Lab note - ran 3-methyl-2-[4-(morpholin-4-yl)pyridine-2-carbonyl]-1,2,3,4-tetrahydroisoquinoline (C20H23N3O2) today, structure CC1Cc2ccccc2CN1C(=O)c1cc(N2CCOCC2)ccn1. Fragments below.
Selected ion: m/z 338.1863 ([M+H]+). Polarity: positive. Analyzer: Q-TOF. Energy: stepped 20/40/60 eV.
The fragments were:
<peaks>
    338.187|100
    234.125|7
    163.087|79
    146.097|2
    137.071|2
    135.092|4
    133.076|2
    131.086|13
    129.070|3
    119.061|4
    116.062|3
    106.065|2
    92.051|6
    91.054|12
    80.050|2
</peaks>
